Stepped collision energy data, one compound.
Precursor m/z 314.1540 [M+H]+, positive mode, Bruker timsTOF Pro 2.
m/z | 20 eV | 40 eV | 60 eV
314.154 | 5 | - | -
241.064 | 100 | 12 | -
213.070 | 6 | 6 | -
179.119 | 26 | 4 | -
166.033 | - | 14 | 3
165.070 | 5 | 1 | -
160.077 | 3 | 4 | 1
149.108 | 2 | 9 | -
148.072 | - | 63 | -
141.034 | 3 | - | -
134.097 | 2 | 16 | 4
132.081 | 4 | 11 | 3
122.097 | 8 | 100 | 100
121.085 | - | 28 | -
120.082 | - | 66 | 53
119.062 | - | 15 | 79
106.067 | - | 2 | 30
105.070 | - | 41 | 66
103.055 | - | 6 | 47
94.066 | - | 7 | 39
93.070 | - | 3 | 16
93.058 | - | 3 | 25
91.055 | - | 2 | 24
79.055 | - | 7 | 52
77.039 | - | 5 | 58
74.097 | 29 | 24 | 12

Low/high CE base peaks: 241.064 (C10H13N2O3S+) / 122.097 (C8H12N+).
- Main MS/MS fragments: 241.064 C10H13N2O3S+, 179.119 C10H15N2O+, 134.097 C9H12N+, 132.081 C9H10N+, 122.097 C8H12N+, 120.082 C8H10N+, 119.062 C7H7N2+, 105.070 C8H9+
- Which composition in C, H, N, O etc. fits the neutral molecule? C14H23N3O3S
- Output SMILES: CCc1cccc(NC(=O)CNS(=O)(=O)N(C)C(C)C)c1
